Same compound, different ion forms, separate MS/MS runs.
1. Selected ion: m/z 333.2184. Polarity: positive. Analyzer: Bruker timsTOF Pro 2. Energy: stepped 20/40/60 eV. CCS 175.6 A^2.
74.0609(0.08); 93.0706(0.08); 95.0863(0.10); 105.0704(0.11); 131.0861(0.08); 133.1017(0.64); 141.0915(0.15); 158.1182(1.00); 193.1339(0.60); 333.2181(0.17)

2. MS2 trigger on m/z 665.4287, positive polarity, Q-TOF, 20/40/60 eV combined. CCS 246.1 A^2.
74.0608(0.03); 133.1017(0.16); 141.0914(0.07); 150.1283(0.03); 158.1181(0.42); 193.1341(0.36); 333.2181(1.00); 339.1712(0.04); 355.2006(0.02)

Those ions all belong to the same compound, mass 332.2111 from 333.2184 as [M+H]+; 332.2107 from 665.4287 as [2M+H]+.
1. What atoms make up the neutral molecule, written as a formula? C19H28N2O3
2. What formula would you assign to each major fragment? from the [2M+H]+ precursor, 333.2181 C19H29N2O3+, 193.1341 C11H17N2O+, 158.1181 C8H16NO2+, 141.0914 C8H13O2+, 133.1017 C10H13+
3. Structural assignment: C(=O)(NCCc1c(C)cccc1C)NC1CCOC2(CCOC2)C1
4. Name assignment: 1-[2-(2,6-dimethylphenyl)ethyl]-3-{2,6-dioxaspiro[4.5]decan-9-yl}urea
